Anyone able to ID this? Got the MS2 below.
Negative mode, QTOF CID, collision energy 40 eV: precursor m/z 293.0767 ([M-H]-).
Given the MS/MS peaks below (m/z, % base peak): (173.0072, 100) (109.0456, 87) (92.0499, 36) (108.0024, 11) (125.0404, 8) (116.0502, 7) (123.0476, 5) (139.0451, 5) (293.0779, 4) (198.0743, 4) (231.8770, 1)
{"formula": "C14H15FN2O2S", "smiles": "Cc1ccc(CNS(=O)(=O)c2ccc(F)c(C)c2)cn1", "name": "4-fluoro-3-methyl-N-[(6-methylpyridin-3-yl)methyl]benzene-1-sulfonamide"}
